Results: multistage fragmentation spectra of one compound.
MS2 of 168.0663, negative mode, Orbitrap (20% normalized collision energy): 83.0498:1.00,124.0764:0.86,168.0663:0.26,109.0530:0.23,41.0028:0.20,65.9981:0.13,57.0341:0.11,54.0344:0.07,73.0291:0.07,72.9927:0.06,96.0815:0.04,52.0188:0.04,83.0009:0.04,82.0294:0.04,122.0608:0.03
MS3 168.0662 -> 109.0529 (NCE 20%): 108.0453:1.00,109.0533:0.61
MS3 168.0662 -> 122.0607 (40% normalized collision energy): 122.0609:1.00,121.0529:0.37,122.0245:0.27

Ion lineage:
C8H10NO3- -(C2H3O2)-> C6H7NO-
C8H10NO3- -(CH2O2)-> C7H8NO-
1. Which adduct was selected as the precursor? [M-H]-
2. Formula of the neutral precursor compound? C8H11NO3
3. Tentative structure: Cc1noc(C(C)C)c1C(=O)O
